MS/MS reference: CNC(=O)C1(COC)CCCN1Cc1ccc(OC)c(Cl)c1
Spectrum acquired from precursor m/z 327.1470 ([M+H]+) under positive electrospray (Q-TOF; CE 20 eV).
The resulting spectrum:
mass=155.026, height=999; mass=268.111, height=68; mass=327.149, height=126
Collision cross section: 179.3
